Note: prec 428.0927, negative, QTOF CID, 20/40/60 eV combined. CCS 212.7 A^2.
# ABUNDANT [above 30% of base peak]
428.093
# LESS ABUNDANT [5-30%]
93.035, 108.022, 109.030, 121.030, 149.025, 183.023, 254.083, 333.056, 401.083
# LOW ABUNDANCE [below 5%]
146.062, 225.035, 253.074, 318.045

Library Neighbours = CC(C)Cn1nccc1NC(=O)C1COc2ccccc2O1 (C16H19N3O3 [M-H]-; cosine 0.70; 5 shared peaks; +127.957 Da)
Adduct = [M-H]-
Neutral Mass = 429.0995
Formula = C20H19N3O6S
Smiles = Cc1noc(NS(=O)(=O)c2ccc(NC(=O)C3COc4ccccc4O3)cc2)c1C
Name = N-{4-[(3,4-dimethyl-1,2-oxazol-5-yl)sulfamoyl]phenyl}-2,3-dihydro-1,4-benzodioxine-2-carboxamide
